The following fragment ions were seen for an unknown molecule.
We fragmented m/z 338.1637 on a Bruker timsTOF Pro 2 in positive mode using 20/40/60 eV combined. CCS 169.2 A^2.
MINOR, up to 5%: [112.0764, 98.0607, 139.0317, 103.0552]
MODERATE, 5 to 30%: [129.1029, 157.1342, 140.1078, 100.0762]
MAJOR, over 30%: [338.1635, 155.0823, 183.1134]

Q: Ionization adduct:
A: [M+H]+
Q: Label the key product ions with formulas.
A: 183.1134 C9H15N2O2+, 155.0823 C7H11N2O2+, 129.1029 C6H13N2O+
Q: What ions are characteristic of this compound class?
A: 100.0762 = methylene-morpholinium
Q: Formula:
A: C17H24ClN3O2
Q: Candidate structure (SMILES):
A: O=C(NCCc1cccc(Cl)c1)N1CCC(N2CCOCC2)C1
